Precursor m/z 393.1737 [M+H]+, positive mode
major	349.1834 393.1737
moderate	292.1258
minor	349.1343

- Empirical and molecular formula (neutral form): C19H22F2N4O3
- Assign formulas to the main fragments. 349.1834 C18H23F2N4O+; 292.1258 C15H16F2N3O+
- To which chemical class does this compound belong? Quinolines and derivatives / Quinoline carboxylic acids
- Identified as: sparfloxacin
- SMILES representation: C(=O)(O)c1cn(C2CC2)c2c(F)c(N3CC(C)NC(C)C3)c(F)c(N)c2c1=O
- Instrument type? Orbitrap ID-X
- CE: 20% (normalized)
